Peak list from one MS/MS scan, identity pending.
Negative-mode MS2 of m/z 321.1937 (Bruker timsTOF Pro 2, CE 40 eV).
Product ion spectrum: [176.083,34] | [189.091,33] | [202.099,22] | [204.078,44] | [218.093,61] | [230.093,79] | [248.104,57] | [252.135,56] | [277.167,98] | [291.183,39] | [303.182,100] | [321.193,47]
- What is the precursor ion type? [M-H]-
- Identify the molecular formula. C16H26N4O3
- Molecular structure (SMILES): Cc1nc(N2CCOCC2)[nH]c(=O)c1CCC(=O)NCC(C)C
